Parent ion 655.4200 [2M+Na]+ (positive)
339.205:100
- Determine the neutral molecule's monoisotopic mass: 316.2151
- Elemental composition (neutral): C19H28N2O2
- Fragment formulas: 339.205 C19H28N2NaO2+
- Instrument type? Bruker timsTOF Pro 2
- Which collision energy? 20 eV
- CCS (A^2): 261.5
